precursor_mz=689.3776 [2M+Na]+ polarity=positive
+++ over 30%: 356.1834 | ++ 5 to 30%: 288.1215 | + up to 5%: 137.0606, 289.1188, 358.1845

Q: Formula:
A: C19H27NO4
Q: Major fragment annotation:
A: 356.1834 C19H27NNaO4+; 288.1215 C14H19NNaO4+
Q: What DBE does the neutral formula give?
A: 7
Q: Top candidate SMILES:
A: COc1ccc(CNC(=O)C2CC(C)(O)C2)c(OC2CCCC2)c1
Q: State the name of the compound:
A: N-{[2-(cyclopentyloxy)-4-methoxyphenyl]methyl}-3-hydroxy-3-methylcyclobutane-1-carboxamide
Q: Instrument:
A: Bruker timsTOF Pro 2
Q: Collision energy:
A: 60 eV
Q: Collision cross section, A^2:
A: 263.6
